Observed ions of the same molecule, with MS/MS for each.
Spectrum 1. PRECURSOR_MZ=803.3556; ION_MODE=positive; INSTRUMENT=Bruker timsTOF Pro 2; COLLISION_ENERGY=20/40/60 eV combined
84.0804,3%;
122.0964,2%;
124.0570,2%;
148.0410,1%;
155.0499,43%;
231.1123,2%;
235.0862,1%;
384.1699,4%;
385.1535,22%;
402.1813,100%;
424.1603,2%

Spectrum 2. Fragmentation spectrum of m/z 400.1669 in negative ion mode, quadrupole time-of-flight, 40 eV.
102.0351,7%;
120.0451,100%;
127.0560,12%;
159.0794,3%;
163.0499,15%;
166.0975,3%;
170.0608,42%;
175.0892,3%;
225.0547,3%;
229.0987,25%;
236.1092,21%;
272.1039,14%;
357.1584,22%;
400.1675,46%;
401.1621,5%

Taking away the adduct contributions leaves 401.1742 from 803.3556 as [2M+H]+; 401.1742 from 400.1669 as [M-H]-.
Question: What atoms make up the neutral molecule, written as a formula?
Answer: C24H23N3O3
Question: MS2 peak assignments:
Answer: from the [M-H]- precursor, 357.1584 C23H21N2O2-, 236.1092 C16H14NO-, 229.0987 C13H13N2O2-, 170.0608 C11H8NO-, 120.0451 C7H6NO-
Question: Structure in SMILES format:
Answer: NC(=O)c1ccc(C(=O)N2CCCC(NC(=O)c3ccc4ccccc4c3)C2)cc1
